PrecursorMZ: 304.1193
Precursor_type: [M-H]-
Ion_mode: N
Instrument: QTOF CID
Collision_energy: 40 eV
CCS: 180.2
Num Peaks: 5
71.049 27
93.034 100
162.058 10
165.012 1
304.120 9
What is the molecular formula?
C16H19NO5
Report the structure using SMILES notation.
O=C(O)C1CN(C(=O)c2ccccc2OCC2CC2)CCO1
